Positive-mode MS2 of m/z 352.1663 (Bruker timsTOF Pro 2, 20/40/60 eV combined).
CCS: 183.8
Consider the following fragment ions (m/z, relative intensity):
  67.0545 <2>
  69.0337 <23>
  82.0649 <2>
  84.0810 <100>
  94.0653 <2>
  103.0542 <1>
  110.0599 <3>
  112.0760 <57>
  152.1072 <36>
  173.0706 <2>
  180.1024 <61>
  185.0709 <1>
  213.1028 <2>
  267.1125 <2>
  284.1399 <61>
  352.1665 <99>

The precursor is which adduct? [M+H]+. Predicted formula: C20H21N3O3. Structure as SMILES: C#CCOc1cccc(-c2noc(C3CCCN(C(=O)C4CC4)C3)n2)c1.
